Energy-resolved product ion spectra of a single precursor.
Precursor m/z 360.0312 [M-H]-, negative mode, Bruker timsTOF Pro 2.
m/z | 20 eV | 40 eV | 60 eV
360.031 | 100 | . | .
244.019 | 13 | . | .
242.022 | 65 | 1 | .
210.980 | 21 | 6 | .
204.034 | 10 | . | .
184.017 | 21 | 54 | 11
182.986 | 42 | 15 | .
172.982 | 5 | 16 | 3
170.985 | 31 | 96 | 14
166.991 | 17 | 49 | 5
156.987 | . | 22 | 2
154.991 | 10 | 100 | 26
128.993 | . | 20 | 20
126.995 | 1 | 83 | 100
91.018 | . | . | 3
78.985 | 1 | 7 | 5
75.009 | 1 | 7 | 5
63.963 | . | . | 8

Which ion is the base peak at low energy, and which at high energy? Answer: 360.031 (C14H15ClNO6S-) and 126.995 (C6H4ClO-), respectively.
formula: C14H16ClNO6S
smiles: CN(C(=O)COC(=O)c1ccc(Cl)cc1O)C1CCS(=O)(=O)C1
name: [(1,1-dioxo-1lambda6-thiolan-3-yl)(methyl)carbamoyl]methyl 4-chloro-2-hydroxybenzoate
